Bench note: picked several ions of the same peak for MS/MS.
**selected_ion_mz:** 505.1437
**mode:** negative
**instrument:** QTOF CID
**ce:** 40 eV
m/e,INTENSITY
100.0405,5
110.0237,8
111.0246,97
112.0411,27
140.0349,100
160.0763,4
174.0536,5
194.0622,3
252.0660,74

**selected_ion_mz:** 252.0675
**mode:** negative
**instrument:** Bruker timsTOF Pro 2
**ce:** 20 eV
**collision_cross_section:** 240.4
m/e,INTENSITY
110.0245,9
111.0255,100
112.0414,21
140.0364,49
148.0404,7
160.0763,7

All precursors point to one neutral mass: 253.0755 from 505.1437 as [2M-H]-, 253.0748 from 252.0675 as [M-H]-.
- What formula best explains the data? C12H12FNO4
- Interpreted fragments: from the [M-H]- precursor, 160.0763 C10H10NO-, 148.0404 C8H6NO2-, 111.0255 C6H4FO-, 110.0245 C5H4NO2-
- Structure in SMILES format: O=C(COc1ccccc1F)NC1(C(=O)O)CC1
